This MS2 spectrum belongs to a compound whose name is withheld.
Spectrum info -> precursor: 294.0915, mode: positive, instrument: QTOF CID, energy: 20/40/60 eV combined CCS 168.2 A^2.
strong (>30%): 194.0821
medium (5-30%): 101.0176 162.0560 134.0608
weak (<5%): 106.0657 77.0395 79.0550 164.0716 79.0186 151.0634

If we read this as [M+H]+, the neutral should be 294.0915 - 1.0073 = 293.0842 Da.
Accurate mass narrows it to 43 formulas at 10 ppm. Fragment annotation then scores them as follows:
C8H10F3N7O2 -2.0 ppm, 100%
C13H15N3O3S +2.8 ppm, 100%
C11H12FN7S -5.7 ppm, 100%
No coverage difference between C13H15N3O3S and C8H10F3N7O2 was observed; formula = C13H15N3O3S (+2.8 ppm, RDBE 8).
Assign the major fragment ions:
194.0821 C10H12NO3+, loss of C3H4N2S
162.0560 C9H8NO2+, loss of C4H8N2OS
134.0608 C8H8NO+, loss of C5H8N2O2S
106.0657 C7H8N+, loss of C6H8N2O3S
101.0176 C3H5N2S+, loss of C10H11NO3
Explained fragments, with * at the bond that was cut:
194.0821 *C(=O)c1[nH]c(CC)c(C(=O)OC)c1C
162.0560 *C(=O)c1[nH]c(CC)c(C(*)=O)c1C
106.0657 *c1[nH]c(CC)c(*)c1C
101.0176 *Nc1nccs1
The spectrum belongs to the C13H15N3O3S compound CCc1[nH]c(C(=O)Nc2nccs2)c(C)c1C(=O)OC.
